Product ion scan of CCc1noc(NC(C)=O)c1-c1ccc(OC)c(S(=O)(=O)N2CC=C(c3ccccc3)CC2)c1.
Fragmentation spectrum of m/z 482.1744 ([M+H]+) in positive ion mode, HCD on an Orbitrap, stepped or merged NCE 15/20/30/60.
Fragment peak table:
116.049   13%
128.062   17%
134.060   16%
143.085   45%
144.044   18%
145.028   21%
162.055   74%
172.039   43%
200.071   17%
286.038   8%
293.059   12%
297.054   29%
341.080   49%
352.096   100%
423.137   9%
482.173   11%
